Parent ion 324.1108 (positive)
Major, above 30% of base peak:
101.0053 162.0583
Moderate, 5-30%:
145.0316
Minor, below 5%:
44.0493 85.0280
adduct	[M+H]+
formula	C12H21NO7S
precursor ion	C12H22NO7S+
neutral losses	C6H10O5 (an anhydrohexose) to 162.0583
smiles	CSC=CC(=O)NCCOC1OC(CO)C(O)C(O)C1O
name	Entadamide-a-beta-d-glucopyranoside
instrument	Orbitrap ID-X
collision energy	20% (normalized)
